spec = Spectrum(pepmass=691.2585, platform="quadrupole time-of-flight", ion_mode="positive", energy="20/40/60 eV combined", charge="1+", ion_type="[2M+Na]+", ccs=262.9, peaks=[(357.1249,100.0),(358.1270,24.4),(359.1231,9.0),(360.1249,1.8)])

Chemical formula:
C17H22N2O3S
